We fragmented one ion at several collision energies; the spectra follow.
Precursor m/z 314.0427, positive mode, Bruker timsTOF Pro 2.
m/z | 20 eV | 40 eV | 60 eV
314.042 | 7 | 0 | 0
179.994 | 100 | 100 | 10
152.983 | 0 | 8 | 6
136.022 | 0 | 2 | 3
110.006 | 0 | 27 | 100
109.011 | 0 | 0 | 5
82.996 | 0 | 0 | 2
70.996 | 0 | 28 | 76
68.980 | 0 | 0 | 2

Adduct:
[M+H]+
Main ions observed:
179.994 C8H6NS2+
Provide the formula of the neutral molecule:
C15H11N3OS2
Structure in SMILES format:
Cc1ccn(Cc2csc(-c3ccsc3)n2)c(=O)c1C#N
